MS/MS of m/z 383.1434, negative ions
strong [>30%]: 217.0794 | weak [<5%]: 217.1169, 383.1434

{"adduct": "[M-H]-", "neutral_mass": "384.1508", "formula": "C21H24N2O3S", "fragments": "217.0794 C12H13N2S-", "groups": "carboxylic acid; amide; benzene ring; thiazole", "smiles": "CC(C)c1ccc(-c2csc(NC(=O)C3C4CCC(C4)C3C(=O)O)n2)cc1", "instrument": "Orbitrap ID-X", "collision_energy": "NCE 20%"}
